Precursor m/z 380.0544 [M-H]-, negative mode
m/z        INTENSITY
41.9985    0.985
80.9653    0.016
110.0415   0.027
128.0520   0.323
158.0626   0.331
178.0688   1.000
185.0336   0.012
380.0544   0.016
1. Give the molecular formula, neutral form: C15H18ClF2NO4S
2. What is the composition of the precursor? C15H17ClF2NO4S-
3. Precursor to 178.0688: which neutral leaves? C8H7ClO2S
4. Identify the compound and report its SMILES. O=C(NS(=O)(=O)CCc1cccc(Cl)c1)C(F)(F)C1CCOCC1
5. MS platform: Orbitrap ID-X
6. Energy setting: NCE 45
